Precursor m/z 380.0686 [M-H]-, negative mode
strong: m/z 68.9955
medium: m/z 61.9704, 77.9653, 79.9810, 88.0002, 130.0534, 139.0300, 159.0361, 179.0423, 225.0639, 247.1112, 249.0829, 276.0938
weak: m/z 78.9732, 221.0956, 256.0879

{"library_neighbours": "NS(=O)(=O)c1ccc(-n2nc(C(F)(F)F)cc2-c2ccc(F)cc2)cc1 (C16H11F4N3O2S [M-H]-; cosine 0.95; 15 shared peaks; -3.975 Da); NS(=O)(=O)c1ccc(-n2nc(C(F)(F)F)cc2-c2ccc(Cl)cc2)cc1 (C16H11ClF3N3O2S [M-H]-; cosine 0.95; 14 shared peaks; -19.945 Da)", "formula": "C17H14F3N3O2S", "smiles": "Cc1ccc(-c2cc(C(F)(F)F)nn2-c2ccc(S(N)(=O)=O)cc2)cc1", "name": "celecoxib", "instrument": "Orbitrap ID-X", "collision_energy": "60% (normalized)"}
